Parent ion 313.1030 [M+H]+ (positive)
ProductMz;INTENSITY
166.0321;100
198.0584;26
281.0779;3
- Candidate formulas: C14H15ClF2N4 (+1.3 ppm), C14H20N2O2S2 (-2.9 ppm), C12H14F2N6S (-3.7 ppm); 28 CHNOPSFCl formulas within 5 ppm
- What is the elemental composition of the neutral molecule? C14H20N2O2S2
- Annotated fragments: 198.0584 C9H12NO2S+; 166.0321 C8H8NOS+
- Structure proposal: CCCCNC(=S)Nc1sc2c(c1C(=O)OC)CCC2
- Instrument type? Orbitrap ID-X
- CE: NCE 15
